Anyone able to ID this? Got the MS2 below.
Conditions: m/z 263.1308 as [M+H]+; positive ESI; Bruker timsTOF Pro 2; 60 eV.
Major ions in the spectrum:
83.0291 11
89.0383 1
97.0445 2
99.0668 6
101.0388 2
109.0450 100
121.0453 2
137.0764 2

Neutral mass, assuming [M+H]+: 263.1308 - 1.0073 = 262.1235 Da.
Mass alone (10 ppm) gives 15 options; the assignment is C13H15FN4O, error +2.0 ppm, RDBE 8.
Major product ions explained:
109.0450 C7H6F+, loss of C6H10N4O; fluorobenzyl
99.0668 C3H7N4+, loss of C10H9FO
Structure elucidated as Cn1cnnc1NC(=O)C(C)(C)c1ccc(F)cc1; its formula is C13H15FN4O.
